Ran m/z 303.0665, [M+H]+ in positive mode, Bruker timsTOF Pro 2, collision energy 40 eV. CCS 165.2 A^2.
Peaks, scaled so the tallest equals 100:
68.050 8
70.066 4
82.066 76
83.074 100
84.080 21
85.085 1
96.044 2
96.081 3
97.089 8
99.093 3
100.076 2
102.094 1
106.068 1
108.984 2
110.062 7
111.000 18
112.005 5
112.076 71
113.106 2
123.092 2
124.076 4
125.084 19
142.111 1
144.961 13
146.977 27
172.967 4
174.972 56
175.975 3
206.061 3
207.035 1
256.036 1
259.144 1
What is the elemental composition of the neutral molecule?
C13H16Cl2N2O2
Can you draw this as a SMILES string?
NCC1CCN(C(=O)COc2cc(Cl)ccc2Cl)C1
Name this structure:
1-[3-(aminomethyl)pyrrolidin-1-yl]-2-(2,5-dichlorophenoxy)ethan-1-one
